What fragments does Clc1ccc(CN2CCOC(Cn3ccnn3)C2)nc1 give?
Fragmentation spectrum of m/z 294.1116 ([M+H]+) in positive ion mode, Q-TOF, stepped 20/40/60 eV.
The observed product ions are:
72.9846 36
84.0449 66
90.0343 200
91.0417 91
98.0605 36
99.0001 171
99.0684 90
117.0577 46
126.0109 999
140.0265 99
152.0262 53
153.0240 34
154.0399 36
169.0530 292
181.0530 37
183.0689 29
211.0635 36
223.0637 102
225.0787 188
294.1119 784
